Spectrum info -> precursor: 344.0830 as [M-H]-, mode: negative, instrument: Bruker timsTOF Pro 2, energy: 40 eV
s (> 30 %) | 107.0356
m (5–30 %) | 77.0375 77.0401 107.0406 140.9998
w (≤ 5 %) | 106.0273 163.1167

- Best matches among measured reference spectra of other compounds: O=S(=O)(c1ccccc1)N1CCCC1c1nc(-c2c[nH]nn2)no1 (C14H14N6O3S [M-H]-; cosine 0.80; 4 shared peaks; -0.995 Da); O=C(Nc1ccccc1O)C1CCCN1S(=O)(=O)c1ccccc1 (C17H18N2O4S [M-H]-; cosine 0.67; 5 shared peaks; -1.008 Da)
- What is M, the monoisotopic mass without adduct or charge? 345.0896
- Candidate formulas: C15H15N5O3S (+2.1 ppm), C12H19N5O3S2 (-7.7 ppm), C18H17FNO3P (-7.9 ppm); 87 CHNOPSFCl formulas within 10 ppm
- Suggest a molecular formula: C15H15N5O3S
- Annotated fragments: 107.0356 C4H3N4-, 77.0401 C6H5-
- Structural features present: sulfonamide, benzene ring, pyrrolidine, pyrazole
- In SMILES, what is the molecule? O=S(=O)(c1ccccc1)N1CCCC1c1nc(-c2cc[nH]n2)no1
